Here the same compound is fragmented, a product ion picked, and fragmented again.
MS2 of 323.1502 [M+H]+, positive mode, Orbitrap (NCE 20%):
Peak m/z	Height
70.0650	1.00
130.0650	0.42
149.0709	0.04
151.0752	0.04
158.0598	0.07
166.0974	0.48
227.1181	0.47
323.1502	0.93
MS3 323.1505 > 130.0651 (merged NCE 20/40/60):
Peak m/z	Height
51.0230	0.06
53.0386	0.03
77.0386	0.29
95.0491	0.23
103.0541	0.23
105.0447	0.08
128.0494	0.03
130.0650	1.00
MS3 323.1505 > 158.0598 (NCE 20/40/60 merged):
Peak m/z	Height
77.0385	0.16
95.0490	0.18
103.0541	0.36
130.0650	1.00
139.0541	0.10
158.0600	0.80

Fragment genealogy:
C18H19N4O2+ -(C9H11N3O2)-> C9H8N+
C18H19N4O2+ -(C8H11N3O)-> C10H8NO+
What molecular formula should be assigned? C18H18N4O2
SMILES: O=C(Cc1c[nH]c2ccccc12)N1CCC(Oc2cnccn2)C1
